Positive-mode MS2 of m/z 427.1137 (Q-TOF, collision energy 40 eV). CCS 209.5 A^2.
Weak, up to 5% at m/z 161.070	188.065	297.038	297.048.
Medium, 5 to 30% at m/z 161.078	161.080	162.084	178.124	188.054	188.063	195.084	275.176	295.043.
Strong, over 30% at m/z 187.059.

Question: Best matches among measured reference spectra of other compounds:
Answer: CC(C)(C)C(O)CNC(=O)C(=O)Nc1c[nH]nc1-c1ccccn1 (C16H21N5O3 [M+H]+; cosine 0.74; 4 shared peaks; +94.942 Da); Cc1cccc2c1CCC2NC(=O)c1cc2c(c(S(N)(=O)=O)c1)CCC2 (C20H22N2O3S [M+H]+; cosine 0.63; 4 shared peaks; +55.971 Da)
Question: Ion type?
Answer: [M+Na]+
Question: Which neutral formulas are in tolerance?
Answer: C17H22F6O2S (0.0 ppm), C18H18F2N6OS (+3.4 ppm), C20H19F3N4S (-9.3 ppm), C14H27ClF2N4OS2 (-9.4 ppm); 183 CHNOPSFCl formulas within 10 ppm
Question: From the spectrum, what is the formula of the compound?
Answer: C18H18F2N6OS
Question: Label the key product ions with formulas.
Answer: 188.054 C6H7N5NaO+; 187.059 C7H8N4NaO+
Question: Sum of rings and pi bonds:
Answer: 12
Question: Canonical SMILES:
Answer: N(C(=O)NCc1nnc2n1CCC2)c1nc(C)c(Cc2ccc(F)cc2F)s1
